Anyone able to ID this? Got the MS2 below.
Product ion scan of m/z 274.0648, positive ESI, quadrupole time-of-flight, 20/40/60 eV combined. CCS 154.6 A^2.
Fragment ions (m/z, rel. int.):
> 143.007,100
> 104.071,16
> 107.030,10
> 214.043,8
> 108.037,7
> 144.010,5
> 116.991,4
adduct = [M+H]+
neutral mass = 273.0568
precursor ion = C12H14ClFNO3+
fragments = 143.007 C7H5ClF+, 107.030 C7H4F+, 104.071 C4H10NO2+
formula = C12H13ClFNO3
rdbe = 6
groups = ester; amide; methoxy; benzene ring; aryl fluoride; aryl chloride
smiles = COC(=O)C(C)NC(=O)Cc1ccc(F)cc1Cl
